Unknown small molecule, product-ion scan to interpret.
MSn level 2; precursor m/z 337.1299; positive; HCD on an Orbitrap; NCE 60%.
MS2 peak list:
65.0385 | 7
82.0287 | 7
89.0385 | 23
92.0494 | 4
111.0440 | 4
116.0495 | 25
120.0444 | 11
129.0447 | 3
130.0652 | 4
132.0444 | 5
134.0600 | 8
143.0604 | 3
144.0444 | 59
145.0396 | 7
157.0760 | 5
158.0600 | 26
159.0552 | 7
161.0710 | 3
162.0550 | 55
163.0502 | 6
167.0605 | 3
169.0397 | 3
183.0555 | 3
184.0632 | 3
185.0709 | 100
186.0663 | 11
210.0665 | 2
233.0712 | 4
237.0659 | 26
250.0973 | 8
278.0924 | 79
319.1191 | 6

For [M+H]+ the neutral molecule weighs 337.1299 - 1.0073 = 336.1226.
Q: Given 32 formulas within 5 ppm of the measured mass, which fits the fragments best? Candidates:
C9H18FN8O3P +0.8 ppm, 85%
C18H16N4O3 +1.1 ppm, 100%
C13H17ClN8O +3.7 ppm, 84%
C12H17N8O2P +4.2 ppm, 99%
Result: C18H16N4O3 (+1.1 ppm, RDBE 13). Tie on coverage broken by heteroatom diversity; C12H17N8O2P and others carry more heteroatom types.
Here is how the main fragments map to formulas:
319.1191 C18H15N4O2+, loss of water (H2O)
186.0663 C10H8N3O+, loss of C8H9NO2
185.0709 C11H9N2O+, loss of C7H8N2O2
167.0605 C11H7N2+, loss of C7H10N2O3
120.0444 C7H6NO+, loss of C11H11N3O2
92.0494 C6H6N+, loss of C12H11N3O3
89.0385 C7H5+, loss of C11H12N4O3
65.0385 C5H5+, loss of C13H12N4O3
Compound: Cc1cc(Nc2ccccc2C(=O)O)nc(Nc2cccc(O)c2)n1; Formula: C18H16N4O3
